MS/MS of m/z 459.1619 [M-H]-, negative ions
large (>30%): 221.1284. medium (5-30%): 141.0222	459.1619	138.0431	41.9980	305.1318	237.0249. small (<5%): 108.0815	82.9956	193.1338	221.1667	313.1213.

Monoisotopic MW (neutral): 460.1700
State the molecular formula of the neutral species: C23H29ClN4O2S
Interpreted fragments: 141.0222 C6H6ClN2-, 41.9980 CNO-
Any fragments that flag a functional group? 41.9980 = cyanate
In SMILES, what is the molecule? Cc1ncc(Cl)cc1NCc1ccc(C(=O)NC(CC2CCCC2)C(=O)NC2CC2)s1
Which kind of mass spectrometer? Orbitrap ID-X
Which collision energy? NCE 20/30/60 merged
